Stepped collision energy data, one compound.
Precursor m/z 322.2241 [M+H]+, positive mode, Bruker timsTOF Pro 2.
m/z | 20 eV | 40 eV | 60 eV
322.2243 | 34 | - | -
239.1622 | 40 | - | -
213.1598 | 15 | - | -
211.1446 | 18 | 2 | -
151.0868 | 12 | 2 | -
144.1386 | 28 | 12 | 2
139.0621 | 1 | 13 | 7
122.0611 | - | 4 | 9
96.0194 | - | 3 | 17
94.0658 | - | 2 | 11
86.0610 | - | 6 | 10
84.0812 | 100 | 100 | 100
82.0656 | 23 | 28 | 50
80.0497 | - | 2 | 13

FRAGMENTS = 144.1386 C8H18NO+, 139.0621 C5H7N4O+, 96.0194 C3H2N3O+, 94.0658 C6H8N+, 86.0610 C4H8NO+, 84.0812 C5H10N+, 82.0656 C5H8N+, 80.0497 C5H6N+
FORMULA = C16H27N5O2
SMILES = C1COCC(CC(C)C)N1C(=O)c1cn(C2CCNCC2)nn1
NAME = 3-(2-methylpropyl)-4-[1-(piperidin-4-yl)-1H-1,2,3-triazole-4-carbonyl]morpholine
